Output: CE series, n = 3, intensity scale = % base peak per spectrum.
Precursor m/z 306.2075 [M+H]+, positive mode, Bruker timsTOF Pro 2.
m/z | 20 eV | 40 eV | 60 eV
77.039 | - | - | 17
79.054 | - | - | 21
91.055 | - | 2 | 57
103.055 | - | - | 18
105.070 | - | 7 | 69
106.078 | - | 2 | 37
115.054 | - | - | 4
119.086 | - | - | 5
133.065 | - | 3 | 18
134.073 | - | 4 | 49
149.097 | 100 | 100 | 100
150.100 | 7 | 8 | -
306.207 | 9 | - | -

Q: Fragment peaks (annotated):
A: 149.097 C10H13O+; 134.073 C9H10O+; 133.065 C9H9O+; 106.078 C8H10+; 105.070 C8H9+; 103.055 C8H7+; 91.055 C7H7+; 79.054 C6H7+
Q: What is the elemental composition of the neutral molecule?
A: C18H27NO3
Q: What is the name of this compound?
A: N-[(4-methoxy-3,5-dimethylphenyl)methyl]-N-methyl-3-(oxolan-2-yl)propanamide
Q: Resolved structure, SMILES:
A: COc1c(C)cc(CN(C)C(=O)CCC2CCCO2)cc1C
